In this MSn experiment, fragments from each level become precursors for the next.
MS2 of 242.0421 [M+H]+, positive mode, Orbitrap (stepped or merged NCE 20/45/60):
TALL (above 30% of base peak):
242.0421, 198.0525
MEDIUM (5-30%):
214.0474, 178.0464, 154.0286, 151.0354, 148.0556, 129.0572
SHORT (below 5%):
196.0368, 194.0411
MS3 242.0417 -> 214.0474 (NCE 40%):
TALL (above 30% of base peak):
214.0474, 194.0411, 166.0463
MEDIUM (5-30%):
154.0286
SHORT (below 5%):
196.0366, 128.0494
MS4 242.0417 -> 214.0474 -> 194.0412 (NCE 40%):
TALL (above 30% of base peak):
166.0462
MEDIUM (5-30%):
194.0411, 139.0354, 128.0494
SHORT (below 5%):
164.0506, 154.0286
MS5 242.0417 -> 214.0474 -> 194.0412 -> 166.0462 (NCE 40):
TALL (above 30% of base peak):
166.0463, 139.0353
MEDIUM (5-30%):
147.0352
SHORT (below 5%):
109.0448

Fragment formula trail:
C11H7F3NO2+ -(CO)-> C10H7F3NO+ -(FH)-> C10H6F2NO+ -(CO)-> C9H6F2N+
FORMULA: C11H6F3NO2
SMILES: O=C(O)c1cnc2ccccc2c1C(F)(F)F
